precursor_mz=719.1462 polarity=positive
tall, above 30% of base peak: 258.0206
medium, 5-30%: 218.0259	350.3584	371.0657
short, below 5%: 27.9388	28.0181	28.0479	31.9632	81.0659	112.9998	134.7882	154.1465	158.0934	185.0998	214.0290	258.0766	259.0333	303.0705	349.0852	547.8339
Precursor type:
[2M+Na]+
Neutral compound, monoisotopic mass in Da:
348.0780
What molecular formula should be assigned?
C16H16N2O5S
Calculated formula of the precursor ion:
C32H32N4NaO10S2+
Name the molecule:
4-[2-(4-methoxyphenyl)-1,3-thiazole-4-carbonyl]morpholine-3-carboxylic acid
Suggested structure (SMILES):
COc1ccc(-c2nc(C(=O)N3CCOCC3C(=O)O)cs2)cc1
Instrument:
Bruker timsTOF Pro 2
Collision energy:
60 eV
Collision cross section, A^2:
295.9
